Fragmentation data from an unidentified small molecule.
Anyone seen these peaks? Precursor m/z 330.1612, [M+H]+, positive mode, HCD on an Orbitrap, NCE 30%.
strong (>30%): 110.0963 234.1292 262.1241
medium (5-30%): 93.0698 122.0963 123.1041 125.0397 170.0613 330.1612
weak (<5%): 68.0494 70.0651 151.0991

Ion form [M+H]+; neutral M computed as 330.1612 - 1.0073 = 329.1539.
20 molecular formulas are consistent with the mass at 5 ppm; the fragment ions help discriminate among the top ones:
C18H20FN3O2 -0.1 ppm, 100%
C9H22F2N7O2P -0.4 ppm, 94%
C10H22ClF2N7O -1.0 ppm, 91%
C8H18F3N9O2 +1.1 ppm, 94%
Best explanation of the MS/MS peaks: C18H20FN3O2 (-0.1 ppm, RDBE 10).
My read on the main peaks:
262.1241 C15H17FNO2+, loss of C3H4N2
234.1292 C14H17FNO+, loss of C4H4N2O
170.0613 C8H9FNO2+, loss of C10H12N2
110.0963 C7H12N+, loss of C11H9FN2O2
93.0698 C7H9+, loss of C11H12FN3O2
Suggested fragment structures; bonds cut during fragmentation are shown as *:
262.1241 *C1CC2CCC(C1)N2C(=O)COc1ccccc1F
170.0613 *N(*)C(=O)COc1ccccc1F
110.0963 *C1CC2CCC(C1)N2*
Annotation: O=C(COc1ccccc1F)N1C2CCC1CC(n1cccn1)C2, C18H20FN3O2
